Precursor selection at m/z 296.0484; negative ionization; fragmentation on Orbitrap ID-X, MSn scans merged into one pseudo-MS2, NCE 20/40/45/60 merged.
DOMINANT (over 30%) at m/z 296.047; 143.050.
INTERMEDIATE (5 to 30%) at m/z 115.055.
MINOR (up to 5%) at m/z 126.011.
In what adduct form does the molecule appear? [M-H]-
Which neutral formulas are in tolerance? C17H12ClNO2 (+0.1 ppm), C9H13ClF5NO2 (+0.6 ppm), C7H10ClF2N7O2 (+1.4 ppm), C15H8FN3O3 (+2.4 ppm), C13H10F3N3S (+3.1 ppm); 23 CHNOPSFCl formulas within 5 ppm
Which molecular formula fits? C17H12ClNO2
Fragment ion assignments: 143.050 C10H7O-, 115.055 C9H7-
Q: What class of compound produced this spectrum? Naphthalenes / Naphthalenecarboxylic acids and derivatives
Propose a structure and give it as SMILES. O=C(Nc1ccc(Cl)cc1)c1cc2ccccc2cc1O
